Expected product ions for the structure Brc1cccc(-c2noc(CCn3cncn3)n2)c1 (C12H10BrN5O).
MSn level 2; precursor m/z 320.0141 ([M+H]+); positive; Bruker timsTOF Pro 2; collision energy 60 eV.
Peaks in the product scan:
s 30-100%: m/z 154.9498 [C6H4Br+]
m 5-30%: m/z 76.0310 [C6H4+] 182.9564
w 0-5%: m/z 70.0407 [C2H4N3+] 75.0235 [C6H3+] 208.9720 [C8H6BrN2+] 222.9505 [C8H4BrN2O+]
CCS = 169.3
